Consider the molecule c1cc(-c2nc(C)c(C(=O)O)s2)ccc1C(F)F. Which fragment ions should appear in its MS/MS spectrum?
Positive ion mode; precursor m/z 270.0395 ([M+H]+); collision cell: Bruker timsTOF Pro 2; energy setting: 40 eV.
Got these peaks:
- large, over 30%: 226.0502 / 270.0401 / 154.0473 / 206.0438
- medium, 5 to 30%: 186.0378 / 205.0368 / 171.0080 / 165.0172
CCS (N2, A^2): 157.5
